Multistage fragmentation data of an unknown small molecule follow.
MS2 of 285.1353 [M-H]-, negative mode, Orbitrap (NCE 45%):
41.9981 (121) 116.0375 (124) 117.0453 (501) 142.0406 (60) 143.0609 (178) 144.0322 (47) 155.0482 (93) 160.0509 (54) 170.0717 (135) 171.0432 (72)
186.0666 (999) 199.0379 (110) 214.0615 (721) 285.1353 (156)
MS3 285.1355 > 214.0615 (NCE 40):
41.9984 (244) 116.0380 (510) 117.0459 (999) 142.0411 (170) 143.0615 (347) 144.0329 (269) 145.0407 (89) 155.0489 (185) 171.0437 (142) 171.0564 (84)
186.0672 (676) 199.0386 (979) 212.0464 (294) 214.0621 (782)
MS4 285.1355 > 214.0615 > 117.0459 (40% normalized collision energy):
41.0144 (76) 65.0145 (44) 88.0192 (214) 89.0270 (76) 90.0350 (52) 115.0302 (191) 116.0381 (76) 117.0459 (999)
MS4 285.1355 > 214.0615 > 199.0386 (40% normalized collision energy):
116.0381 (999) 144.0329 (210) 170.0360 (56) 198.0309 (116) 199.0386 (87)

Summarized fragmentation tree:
C15H17N4O2- -(C4H9N)-> C11H8N3O2- -(C4H3NO2)-> C7H5N2-
C15H17N4O2- -(C4H9N)-> C11H8N3O2- -(CH3)-> C10H5N3O2-
Formula: C15H18N4O2
Smiles: CC(NC(=O)c1ccc2cn[nH]c2c1)C(=O)N1CCCC1
